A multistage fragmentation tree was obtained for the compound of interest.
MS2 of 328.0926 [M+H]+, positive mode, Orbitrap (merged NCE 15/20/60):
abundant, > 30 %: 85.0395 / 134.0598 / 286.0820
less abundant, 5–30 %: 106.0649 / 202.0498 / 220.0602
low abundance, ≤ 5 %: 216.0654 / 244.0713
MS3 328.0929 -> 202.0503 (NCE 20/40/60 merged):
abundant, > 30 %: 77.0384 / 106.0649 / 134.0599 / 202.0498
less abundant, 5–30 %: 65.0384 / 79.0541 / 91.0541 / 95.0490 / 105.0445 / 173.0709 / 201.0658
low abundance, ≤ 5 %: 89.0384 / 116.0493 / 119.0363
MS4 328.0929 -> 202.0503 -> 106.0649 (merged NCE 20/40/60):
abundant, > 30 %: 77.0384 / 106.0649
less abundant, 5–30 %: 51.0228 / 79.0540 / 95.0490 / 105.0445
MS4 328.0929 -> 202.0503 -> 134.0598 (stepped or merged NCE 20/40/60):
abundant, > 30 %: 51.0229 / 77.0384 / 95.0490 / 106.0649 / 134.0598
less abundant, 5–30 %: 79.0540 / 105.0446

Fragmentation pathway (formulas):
C16H14N3O5+ -(C5H6N2O2)-> C11H8NO3+
- Anyone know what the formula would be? C16H13N3O5
- Elucidated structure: CC(=O)Oc1c(C(=O)c2nnc(C)o2)c(=O)n(C)c2ccccc12
